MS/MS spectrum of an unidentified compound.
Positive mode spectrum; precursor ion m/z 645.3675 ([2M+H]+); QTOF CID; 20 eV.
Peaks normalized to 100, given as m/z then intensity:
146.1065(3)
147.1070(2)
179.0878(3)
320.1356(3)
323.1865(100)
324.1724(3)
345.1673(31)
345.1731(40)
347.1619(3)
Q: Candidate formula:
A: C19H22N4O
Q: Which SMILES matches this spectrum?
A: Cc1c(C(=O)NC2c3ccccc3CCC2C)cnn1CCC#N
